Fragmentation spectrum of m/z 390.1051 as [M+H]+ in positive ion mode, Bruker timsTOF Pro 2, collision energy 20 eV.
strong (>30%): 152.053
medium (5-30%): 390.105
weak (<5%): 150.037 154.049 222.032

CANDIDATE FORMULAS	C23H17FNO2P (-0.7 ppm), C15H21FN3O4PS (+1.0 ppm), C19H20ClN3O2S (+3.5 ppm), C11H24ClN5O4S2 (+5.1 ppm), C21H21Cl2NO2 (+7.4 ppm); 158 CHNOPSFCl formulas within 10 ppm
FORMULA	C19H20ClN3O2S
FRAGMENTS	152.053 C8H10NS+
SMILES	Cc1csc(C(NC(=O)c2cc(N3CCCC3=O)ccc2Cl)C2CC2)n1
NAME	2-chloro-N-[cyclopropyl(4-methyl-1,3-thiazol-2-yl)methyl]-5-(2-oxopyrrolidin-1-yl)benzamide
